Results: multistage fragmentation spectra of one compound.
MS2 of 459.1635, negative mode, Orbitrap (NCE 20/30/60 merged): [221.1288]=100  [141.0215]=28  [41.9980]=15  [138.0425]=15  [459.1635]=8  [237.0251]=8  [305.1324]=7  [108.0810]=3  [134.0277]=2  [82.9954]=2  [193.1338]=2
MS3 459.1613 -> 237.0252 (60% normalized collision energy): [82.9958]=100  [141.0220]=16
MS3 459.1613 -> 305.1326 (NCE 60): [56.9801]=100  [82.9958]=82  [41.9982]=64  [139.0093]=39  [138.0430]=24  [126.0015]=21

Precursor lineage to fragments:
C23H28ClN4O2S- -(C12H18N2O2)-> C11H10ClN2S-
C23H28ClN4O2S- -(C7H7ClN2)-> C16H21N2O2S-
ADDUCT	[M-H]-
FORMULA	C23H29ClN4O2S
SMILES	C1CCC(CC(NC(=O)c2ccc(CNc3cc(Cl)cnc3C)s2)C(=O)NC2CC2)C1
